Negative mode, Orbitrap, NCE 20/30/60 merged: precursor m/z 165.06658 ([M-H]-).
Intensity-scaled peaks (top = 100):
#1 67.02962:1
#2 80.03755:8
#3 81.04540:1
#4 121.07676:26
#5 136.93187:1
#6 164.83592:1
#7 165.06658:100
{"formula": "C8H10N2O2", "fragments": "121.07676 C7H9N2-, 80.03755 C4H4N2-", "smiles": "C1(C(=O)O)CCn2cncc2C1"}
